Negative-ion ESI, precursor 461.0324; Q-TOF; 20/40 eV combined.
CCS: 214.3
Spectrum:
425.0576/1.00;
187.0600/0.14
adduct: [M+Cl]-
formula: C21H16Cl2N4O2
smiles: n1nc(C(C)NC(=O)c2ccc(Oc3cccc(Cl)c3Cl)cc2)n2ccccc12
